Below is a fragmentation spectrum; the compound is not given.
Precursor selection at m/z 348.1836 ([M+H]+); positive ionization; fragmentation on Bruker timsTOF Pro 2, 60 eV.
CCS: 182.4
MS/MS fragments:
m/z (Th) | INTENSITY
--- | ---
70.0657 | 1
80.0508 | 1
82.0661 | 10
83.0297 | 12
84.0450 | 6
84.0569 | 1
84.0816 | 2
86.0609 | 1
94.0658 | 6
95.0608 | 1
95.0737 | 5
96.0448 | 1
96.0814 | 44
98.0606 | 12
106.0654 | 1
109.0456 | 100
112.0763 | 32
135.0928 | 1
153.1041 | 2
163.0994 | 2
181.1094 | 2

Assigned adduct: [M+H]+. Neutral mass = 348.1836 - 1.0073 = 347.1763 Da.
formula_candidates=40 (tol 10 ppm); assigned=C17H22FN5O2; error=+1.6 ppm; rdbe=9
Diagnostic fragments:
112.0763 C6H10NO+, loss of C11H13FN4O
109.0456 C7H6F+, loss of C10H17N5O2; fluorobenzyl
98.0606 C5H8NO+, loss of C12H15FN4O
96.0814 C6H10N+, loss of C11H13FN4O2
82.0661 C5H8N+, loss of C12H15FN4O2
Substructure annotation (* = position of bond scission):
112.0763 *CN1CCC(O)(C*)C1
109.0456 *Cc1ccc(F)cc1
ID: Fc1ccc(CN(C)C(=O)CN2CCC(O)(Cn3ccnn3)C2)cc1  FORMULA: C17H22FN5O2
